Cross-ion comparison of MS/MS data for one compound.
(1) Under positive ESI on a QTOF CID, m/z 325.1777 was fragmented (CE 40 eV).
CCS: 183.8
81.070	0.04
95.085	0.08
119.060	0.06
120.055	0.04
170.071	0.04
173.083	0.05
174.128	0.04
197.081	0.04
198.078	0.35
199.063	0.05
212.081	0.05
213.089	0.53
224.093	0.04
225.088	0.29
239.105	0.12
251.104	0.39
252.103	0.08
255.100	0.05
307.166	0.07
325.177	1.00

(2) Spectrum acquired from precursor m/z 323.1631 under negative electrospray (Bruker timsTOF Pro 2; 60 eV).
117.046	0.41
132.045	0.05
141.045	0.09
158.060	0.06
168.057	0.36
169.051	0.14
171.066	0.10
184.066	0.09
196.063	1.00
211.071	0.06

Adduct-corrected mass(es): 324.1704 from 325.1777 as [M+H]+; 324.1704 from 323.1631 as [M-H]-.
- Neutral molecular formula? C17H20N6O
- Which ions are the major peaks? from the [M+H]+ precursor, 251.104 C13H11N6+; 239.105 C12H11N6+; 225.088 C11H9N6+; 213.089 C10H9N6+; 198.078 C10H8N5+
- Connectivity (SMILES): C(Nc1ccc2nnc(-c3cccnc3)n2n1)C1CCC(C)(C)O1
